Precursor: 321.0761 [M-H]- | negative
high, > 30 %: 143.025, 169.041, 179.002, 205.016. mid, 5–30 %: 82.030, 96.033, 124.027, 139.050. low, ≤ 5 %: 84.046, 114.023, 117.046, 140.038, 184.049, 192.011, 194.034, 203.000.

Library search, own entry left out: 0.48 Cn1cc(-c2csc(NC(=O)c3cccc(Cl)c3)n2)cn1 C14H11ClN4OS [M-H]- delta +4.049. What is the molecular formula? C14H15ClN4O3. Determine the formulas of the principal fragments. 139.050 C6H7N2O2-. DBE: 9. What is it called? 4-chloro-2-{[(1,3-dimethyl-2,6-dioxo-1,2,3,6-tetrahydropyrimidin-4-yl)methyl]amino}benzamide. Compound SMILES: c1cc(C(N)=O)c(NCc2cc(=O)n(C)c(=O)n2C)cc1Cl. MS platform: Bruker timsTOF Pro 2. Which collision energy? 60 eV. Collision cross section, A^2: 173.8.
